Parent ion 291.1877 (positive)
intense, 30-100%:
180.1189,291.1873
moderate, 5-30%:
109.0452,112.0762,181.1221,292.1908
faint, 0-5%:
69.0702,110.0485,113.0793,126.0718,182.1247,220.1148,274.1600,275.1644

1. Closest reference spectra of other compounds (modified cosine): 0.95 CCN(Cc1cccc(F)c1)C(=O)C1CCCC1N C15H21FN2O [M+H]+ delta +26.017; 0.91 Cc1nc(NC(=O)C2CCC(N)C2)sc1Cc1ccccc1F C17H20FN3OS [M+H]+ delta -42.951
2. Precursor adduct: [M+H]+
3. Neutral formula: C17H23FN2O
4. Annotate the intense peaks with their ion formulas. 274.1600 C17H21FNO+; 180.1189 C11H15FN+; 126.0718 C7H9FN+; 112.0762 C6H10NO+; 109.0452 C7H6F+
5. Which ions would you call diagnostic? 109.0452 = fluorobenzyl
6. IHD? 7
7. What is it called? 3-amino-N-(cyclopropylmethyl)-N-[(4-fluorophenyl)methyl]cyclopentane-1-carboxamide
8. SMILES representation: NC1CCC(C(=O)N(Cc2ccc(F)cc2)CC2CC2)C1
9. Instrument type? Bruker timsTOF Pro 2
10. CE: 20 eV
11. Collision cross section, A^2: 173.0
